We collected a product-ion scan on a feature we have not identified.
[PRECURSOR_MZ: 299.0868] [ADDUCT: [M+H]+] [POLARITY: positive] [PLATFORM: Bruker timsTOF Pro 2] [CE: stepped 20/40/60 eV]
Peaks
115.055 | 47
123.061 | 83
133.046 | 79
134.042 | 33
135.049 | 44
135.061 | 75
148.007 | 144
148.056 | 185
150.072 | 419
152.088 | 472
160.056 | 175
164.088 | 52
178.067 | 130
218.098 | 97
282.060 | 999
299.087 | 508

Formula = C13H15FN2O3S
Smiles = NS(=O)(=O)C1(C(=O)N2CCc3ccc(F)cc3C2)CC1
